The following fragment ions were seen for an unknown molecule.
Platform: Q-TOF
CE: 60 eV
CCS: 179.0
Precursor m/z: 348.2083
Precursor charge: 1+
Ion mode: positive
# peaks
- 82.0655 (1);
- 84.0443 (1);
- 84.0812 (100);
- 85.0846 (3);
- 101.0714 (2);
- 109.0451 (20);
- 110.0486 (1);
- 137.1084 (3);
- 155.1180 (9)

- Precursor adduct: [M+H]+
- Deduce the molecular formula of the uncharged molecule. C19H26FN3O2
- Structure, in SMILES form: CCC(Cc1ccc(F)cc1)NC(=O)NC1CCN(C2CCC2)C1=O
- Library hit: 3-(1-cyclobutyl-2-oxopyrrolidin-3-yl)-1-[1-(4-fluorophenyl)butan-2-yl]urea
